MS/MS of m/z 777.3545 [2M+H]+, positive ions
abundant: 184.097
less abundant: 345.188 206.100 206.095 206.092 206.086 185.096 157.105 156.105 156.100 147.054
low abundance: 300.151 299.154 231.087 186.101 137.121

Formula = C19H24N4O5
Fragments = 231.087 C11H11N4O2+; 206.092 C10H12N3O2+; 184.097 C9H14NO3+; 147.054 C8H7N2O+
Smiles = Cc1nc(COc2ccc(NC(=O)C(C)NC(=O)C3CCOCC3)cc2)no1
Name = N-{4-[(5-methyl-1,2,4-oxadiazol-3-yl)methoxy]phenyl}-2-[(oxan-4-yl)formamido]propanamide
Instrument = Bruker timsTOF Pro 2
Collision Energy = 40 eV
Ccs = 278.4
